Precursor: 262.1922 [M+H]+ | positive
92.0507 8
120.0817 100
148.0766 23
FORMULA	C15H23N3O
PRECURSOR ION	C15H24N3O+
FRAGMENTS	148.0766 C9H10NO+, 120.0817 C8H10N+, 92.0507 C6H6N+
NAME	1-(3,5-dimethylpiperazin-1-yl)-4-(pyridin-2-yl)butan-1-one
SMILES	CC1CN(C(=O)CCCc2ccccn2)CC(C)N1
INSTRUMENT	Bruker timsTOF Pro 2
COLLISION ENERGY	40 eV
CCS	163.6
